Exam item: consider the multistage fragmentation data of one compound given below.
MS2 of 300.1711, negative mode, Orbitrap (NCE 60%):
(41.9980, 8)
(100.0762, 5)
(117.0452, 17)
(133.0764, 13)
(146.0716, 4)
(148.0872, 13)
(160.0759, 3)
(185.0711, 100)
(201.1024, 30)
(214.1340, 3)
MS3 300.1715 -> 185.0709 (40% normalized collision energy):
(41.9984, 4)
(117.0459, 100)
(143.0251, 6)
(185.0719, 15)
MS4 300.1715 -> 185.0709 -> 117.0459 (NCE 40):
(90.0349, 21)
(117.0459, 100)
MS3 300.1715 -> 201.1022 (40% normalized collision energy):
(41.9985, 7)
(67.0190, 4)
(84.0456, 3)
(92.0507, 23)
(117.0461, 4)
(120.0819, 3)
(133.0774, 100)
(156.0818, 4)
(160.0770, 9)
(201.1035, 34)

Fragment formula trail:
C17H22N3O2- -(C6H13NO)-> C11H9N2O-
C17H22N3O2- -(C5H9NO)-> C12H13N2O-
- What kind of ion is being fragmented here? [M-H]-
- Elemental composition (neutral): C17H23N3O2
- Structure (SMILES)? CCCCC(=O)NN=C(C)c1cccc(NC(=O)C2CC2)c1
